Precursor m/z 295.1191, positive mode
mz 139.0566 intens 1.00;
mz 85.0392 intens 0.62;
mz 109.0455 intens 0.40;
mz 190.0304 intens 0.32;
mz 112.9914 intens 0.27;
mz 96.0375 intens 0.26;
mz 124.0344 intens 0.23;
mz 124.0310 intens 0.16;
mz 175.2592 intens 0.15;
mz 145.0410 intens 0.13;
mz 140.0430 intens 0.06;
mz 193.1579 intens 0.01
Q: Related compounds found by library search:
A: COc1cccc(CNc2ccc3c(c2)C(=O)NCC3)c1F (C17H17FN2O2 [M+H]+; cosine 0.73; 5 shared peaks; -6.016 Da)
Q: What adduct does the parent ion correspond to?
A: [M+H]+
Q: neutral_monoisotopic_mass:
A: 294.1128
Q: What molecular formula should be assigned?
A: C13H15FN4O3
Q: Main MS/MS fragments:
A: 139.0566 C8H8FO+; 109.0455 C7H6F+; 85.0392 C3H5N2O+
Q: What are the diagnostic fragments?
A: 109.0455 = fluorobenzyl
Q: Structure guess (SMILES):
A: COc1cc(F)cc(CNC(=O)NCc2nc(C)no2)c1
Q: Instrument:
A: Bruker timsTOF Pro 2
Q: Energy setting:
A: 40 eV
Q: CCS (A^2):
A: 232.9
